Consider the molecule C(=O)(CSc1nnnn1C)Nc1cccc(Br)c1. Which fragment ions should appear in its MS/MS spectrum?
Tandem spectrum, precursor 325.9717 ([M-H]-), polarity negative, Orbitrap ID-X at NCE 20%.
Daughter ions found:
>30%: [115.0077]
5-30%: [325.9707; 251.9879; 226.9162; 55.0296; 42.0092]
<5%: [282.9534; 162.0009]
